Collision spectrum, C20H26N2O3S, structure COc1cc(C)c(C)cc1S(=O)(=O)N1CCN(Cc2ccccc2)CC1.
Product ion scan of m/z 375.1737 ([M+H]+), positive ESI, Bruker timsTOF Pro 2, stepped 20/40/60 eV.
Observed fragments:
DOMINANT at m/z 91.054; 134.097; 375.174.
INTERMEDIATE at m/z 83.060; 120.081; 175.124.
MINOR at m/z 65.039; 84.068; 85.076; 104.062; 105.070; 118.066; 132.081; 146.097; 149.038; 183.048; 226.136.
